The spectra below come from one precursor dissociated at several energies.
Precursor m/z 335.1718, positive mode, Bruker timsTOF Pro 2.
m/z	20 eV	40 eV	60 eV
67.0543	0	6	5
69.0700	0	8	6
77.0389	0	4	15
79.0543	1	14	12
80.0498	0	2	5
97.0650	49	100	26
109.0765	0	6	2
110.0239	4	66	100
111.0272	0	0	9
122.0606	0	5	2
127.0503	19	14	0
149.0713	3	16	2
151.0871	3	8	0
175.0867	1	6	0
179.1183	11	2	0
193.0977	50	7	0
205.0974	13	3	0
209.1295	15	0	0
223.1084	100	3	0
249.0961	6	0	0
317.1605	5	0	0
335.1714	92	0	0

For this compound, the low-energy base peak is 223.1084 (C11H15N2O3+) and the high-energy base peak is 110.0239 (C5H4NO2+).
{"adduct": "[M+H]+", "fragments": "223.1084 C11H15N2O3+; 209.1295 C11H17N2O2+; 205.0974 C11H13N2O2+; 193.0977 C10H13N2O2+; 179.1183 C10H15N2O+; 149.0713 C8H9N2O+; 127.0503 C5H7N2O2+; 110.0239 C5H4NO2+", "formula": "C16H22N4O4", "smiles": "Cc1cc(C(=O)NC(c2nc(C(C)C)no2)C2CCOCC2)no1"}
